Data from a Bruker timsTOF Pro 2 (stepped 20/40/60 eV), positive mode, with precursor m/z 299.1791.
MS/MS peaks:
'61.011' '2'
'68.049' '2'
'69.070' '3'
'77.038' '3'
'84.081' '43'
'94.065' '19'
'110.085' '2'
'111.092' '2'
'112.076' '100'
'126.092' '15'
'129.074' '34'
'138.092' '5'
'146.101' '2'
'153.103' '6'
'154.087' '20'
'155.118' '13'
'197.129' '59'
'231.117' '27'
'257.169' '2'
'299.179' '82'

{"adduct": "[M+H]+", "formula": "C15H26N2O2S", "smiles": "CC(=O)N1CCC(C(=O)NCCSC2CCCC2)CC1"}
